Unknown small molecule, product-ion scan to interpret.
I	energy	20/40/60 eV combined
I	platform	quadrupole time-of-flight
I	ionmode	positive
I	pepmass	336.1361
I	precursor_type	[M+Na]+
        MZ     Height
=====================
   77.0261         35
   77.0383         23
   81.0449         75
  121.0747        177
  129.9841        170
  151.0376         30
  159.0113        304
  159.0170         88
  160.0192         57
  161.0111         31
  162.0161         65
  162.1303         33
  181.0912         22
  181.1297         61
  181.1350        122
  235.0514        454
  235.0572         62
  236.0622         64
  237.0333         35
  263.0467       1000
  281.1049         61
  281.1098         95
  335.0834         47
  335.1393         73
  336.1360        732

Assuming [M+Na]+, what neutral mass results? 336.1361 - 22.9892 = 313.1469 Da.
Q: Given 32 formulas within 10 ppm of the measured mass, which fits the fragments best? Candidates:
C12H17F2N7O +2.0 ppm, 77%
C14H23N3O3S +2.8 ppm, 92%
C9H24ClN7OS +5.5 ppm, 84%
C14H23N3O3S (+2.8 ppm, RDBE 5) gives the best fit to the product ions.
Main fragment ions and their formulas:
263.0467 C10H12N2NaO3S+, loss of diethylamine (C4H11N)
237.0333 C10H9N2O3S+, loss of C4H14NNa
235.0514 C9H12N2NaO2S+, loss of C5H11NO
Interpreted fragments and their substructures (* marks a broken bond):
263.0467 *S(=O)(=O)NCC(=O)Nc1cccc(CC)c1
Verdict: CCc1cccc(NC(=O)CNS(=O)(=O)N(CC)CC)c1 (formula C14H23N3O3S).
